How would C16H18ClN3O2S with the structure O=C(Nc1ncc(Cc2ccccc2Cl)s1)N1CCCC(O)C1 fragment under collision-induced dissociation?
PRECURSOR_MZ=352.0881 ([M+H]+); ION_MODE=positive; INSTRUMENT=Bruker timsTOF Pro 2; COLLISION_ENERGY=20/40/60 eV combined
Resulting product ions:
Major, 30-100%:
251.0051, 352.0884
Moderate, 5-30%:
84.0813, 102.0917, 125.0160, 128.0713, 225.0260
Ion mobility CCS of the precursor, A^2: 182.8
